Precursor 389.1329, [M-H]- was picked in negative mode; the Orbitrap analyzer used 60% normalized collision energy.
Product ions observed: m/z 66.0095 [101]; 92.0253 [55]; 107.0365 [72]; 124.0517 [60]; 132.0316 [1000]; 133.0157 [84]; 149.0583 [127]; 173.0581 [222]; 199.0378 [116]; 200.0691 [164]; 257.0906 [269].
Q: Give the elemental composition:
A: C15H18N8O5
Q: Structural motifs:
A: amide; alcohol; aniline nitrogen; imidazole; pyrazole; pyrimidine
Q: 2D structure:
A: CNC(=O)c1cnn(-c2nc(N)c3ncn(C4OC(CO)C(O)C4O)c3n2)c1
Q: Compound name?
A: Regadenoson
